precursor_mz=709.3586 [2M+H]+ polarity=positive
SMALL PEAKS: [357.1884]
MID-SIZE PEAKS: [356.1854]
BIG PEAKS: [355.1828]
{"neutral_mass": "354.1744", "formula": "C21H23FN2O2", "instrument": "Bruker timsTOF Pro 2", "collision_energy": "40 eV", "ccs": "271.4"}
